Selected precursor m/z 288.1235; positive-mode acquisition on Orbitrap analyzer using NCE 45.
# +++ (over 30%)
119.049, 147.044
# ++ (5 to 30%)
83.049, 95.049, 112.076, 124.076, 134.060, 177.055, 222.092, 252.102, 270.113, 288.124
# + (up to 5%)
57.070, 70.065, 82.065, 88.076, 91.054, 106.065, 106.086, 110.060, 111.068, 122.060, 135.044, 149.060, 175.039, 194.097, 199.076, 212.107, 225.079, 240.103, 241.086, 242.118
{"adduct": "[M+H]+", "formula": "C16H17NO4", "fragments": "270.113 C16H16NO3+, 177.055 C10H9O3+, 147.044 C9H7O2+, 119.049 C8H7O+, 95.049 C6H7O+", "class": "Lycorine-type amaryllidaceae alkaloids", "groups": "alcohol, tertiary amine, benzene ring", "name": "lycorine", "smiles": "OC1C=C2CCN3Cc4cc5c(cc4C(C1O)C23)OCO5", "main_family": "Amaryllidaceae"}
